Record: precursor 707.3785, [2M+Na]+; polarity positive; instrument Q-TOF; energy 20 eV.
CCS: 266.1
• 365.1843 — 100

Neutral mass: 342.1943
Proposed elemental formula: C20H26N2O3
What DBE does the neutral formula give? 9
